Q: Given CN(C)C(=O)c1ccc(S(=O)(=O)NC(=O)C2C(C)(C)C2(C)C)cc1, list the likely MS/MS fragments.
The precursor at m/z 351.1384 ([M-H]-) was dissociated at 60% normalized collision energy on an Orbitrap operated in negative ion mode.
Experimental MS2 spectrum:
```text
[163.0875,999]
[148.0640,301]
[164.0715,256]
[227.0497,137] C9H11N2O3S-
[147.0561,68]
[148.0404,53]
[119.0375,45]
[91.0424,39]
[41.9981,31] CNO-
[120.0215,30]
```
